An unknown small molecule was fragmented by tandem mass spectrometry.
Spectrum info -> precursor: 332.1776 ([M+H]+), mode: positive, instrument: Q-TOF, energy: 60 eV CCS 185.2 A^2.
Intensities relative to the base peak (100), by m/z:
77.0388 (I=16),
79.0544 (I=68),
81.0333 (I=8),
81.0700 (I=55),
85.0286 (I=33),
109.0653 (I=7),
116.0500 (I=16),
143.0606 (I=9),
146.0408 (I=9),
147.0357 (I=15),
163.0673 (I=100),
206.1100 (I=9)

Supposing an [M+H]+ ion, M works out to 332.1776 - 1.0073 = 331.1703 Da.
36 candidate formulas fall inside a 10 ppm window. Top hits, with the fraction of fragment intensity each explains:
C19H26NO2P +0.6 ppm, 95%
C18H22FN3O2 +2.2 ppm, 100%
C16H27FNO3P -2.8 ppm, 86%
C13H25N5O3S +7.6 ppm, 95%
C16H30NO2PS -9.6 ppm, 93%
m/z 146.0408: C9H5FN+ (C18H22FN3O2); unassigned (C19H26NO2P).
Fragment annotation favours C18H22FN3O2, with a +2.2 ppm error and RDBE of 9.
Assigned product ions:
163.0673 C9H8FN2+, loss of C9H15NO2
147.0357 C8H4FN2+, loss of C10H19NO2
116.0500 C8H6N+, loss of C10H17FN2O2
85.0286 C4H5O2+, loss of C14H18FN3
81.0700 C6H9+, loss of C12H14FN3O2
79.0544 C6H7+, loss of C12H16FN3O2
77.0388 C6H5+, loss of C12H18FN3O2; phenyl
The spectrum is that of 3-fluoro-4-{4-[3-(oxolan-2-yl)propanoyl]piperazin-1-yl}benzonitrile, C18H22FN3O2, SMILES N#Cc1ccc(N2CCN(C(=O)CCC3CCCO3)CC2)c(F)c1.
